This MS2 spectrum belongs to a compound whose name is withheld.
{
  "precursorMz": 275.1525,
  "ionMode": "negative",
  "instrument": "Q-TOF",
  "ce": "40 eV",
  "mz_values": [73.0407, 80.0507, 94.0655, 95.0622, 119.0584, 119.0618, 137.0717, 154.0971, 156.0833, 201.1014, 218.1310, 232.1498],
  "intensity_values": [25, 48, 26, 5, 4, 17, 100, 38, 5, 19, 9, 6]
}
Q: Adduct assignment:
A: [M-H]-
Q: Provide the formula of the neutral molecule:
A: C14H20N4O2
Q: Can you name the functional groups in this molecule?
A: amide, urea, piperidine
Q: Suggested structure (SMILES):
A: Cc1cc(C)c(C(=O)N2CCC3C(C2)NC(=O)N3C)[nH]1
